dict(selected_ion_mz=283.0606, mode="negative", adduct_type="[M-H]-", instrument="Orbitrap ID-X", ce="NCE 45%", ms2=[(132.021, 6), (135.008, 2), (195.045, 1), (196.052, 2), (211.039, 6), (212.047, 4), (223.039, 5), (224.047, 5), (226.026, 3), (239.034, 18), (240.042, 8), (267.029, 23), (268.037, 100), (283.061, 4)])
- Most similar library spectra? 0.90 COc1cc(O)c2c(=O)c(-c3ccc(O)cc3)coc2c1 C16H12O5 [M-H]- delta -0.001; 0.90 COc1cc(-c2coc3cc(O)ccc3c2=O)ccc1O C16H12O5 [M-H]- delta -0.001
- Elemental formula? C16H12O5
- Determine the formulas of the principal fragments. 268.037 C15H8O5-, 267.029 C15H7O5-, 240.042 C14H8O4-, 239.034 C14H7O4-, 132.021 C8H4O2-
- Which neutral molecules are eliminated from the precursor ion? CH3 (a methyl radical) to 268.037
- Name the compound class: Isoflavonoids / O-methylated isoflavonoids
- Biosynthetic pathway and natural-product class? Shikimates and Phenylpropanoids > Isoflavonoids
- Functional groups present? phenol; methoxy; benzene ring
- Identify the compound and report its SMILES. COc1ccc(-c2coc3cc(O)cc(O)c3c2=O)cc1
- Chemical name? biochanin A
